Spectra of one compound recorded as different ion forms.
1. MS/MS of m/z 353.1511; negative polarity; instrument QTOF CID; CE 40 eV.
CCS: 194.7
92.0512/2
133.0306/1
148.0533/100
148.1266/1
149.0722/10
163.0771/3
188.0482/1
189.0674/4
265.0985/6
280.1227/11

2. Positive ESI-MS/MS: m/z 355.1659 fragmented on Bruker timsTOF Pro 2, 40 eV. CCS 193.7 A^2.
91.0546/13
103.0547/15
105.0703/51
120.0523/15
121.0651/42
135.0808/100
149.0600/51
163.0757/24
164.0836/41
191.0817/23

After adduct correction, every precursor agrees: 354.1584 from 353.1511 as [M-H]-; 354.1586 from 355.1659 as [M+H]+.
Q: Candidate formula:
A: C20H22N2O4
Q: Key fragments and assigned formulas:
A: from the [M-H]- precursor, 280.1227 C17H16N2O2-; 265.0985 C16H13N2O2-; 189.0674 C10H9N2O2-; 149.0722 C8H9N2O-; 148.0533 C9H8O2-
Q: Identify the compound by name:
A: 3-{2-[4-methoxy-2-(prop-2-en-1-yl)phenoxy]acetamido}-N-methylbenzamide
Q: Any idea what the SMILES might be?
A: C=CCc1cc(OC)ccc1OCC(=O)Nc1cccc(C(=O)NC)c1
